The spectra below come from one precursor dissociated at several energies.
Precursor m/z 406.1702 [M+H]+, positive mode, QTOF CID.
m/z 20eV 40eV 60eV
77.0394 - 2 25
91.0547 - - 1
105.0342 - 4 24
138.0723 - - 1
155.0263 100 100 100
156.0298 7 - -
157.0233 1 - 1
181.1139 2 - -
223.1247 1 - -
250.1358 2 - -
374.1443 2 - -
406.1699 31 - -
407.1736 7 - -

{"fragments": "155.0263 C8H8ClO+", "formula": "C21H25ClFN3O2", "smiles": "COc1ccc(CNCCC(=O)N2CCN(c3ccc(F)cc3)CC2)cc1Cl"}
